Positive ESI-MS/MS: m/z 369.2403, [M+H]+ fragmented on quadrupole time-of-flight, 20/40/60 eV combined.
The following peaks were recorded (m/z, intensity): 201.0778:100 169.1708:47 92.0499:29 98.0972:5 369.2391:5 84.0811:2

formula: C20H28N6O
smiles: O=C(Nc1ccnn1Cc1ccccn1)N1CCC(CN2CCCCC2)C1
